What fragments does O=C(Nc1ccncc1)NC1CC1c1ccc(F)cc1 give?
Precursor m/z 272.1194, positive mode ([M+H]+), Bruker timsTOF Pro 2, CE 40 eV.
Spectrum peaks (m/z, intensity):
S, over 30%: [95.0609 [C5H7N2+]; 121.0400 [C6H5N2O+]]
M, 5 to 30%: [78.0344]
CCS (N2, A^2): 165.2
